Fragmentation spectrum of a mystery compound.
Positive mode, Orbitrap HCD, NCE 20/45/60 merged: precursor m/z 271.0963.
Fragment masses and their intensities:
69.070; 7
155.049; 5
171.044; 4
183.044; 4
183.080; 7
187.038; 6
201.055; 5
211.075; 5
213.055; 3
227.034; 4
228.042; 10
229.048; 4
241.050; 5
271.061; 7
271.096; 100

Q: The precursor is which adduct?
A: [M+H]+
Q: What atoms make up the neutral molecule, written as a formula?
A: C16H14O4
Q: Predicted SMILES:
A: CC(C)=CCc1c2ccoc2c(O)c2oc(=O)ccc12
Q: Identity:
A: Alloimperatorin
Q: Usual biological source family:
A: Apiaceae
